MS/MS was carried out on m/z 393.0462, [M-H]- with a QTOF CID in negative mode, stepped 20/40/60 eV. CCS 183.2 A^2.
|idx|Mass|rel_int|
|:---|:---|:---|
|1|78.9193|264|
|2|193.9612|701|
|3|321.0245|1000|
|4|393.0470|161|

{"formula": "C17H19BrN2O4", "fragments": "321.0245 C14H14BrN2O2-, 193.9612 C8H5BrN-, 78.9193 Br-", "smiles": "c1ccc2c(Br)c(C(=O)N(CCC(=O)O)C3CCOCC3)[nH]c2c1"}
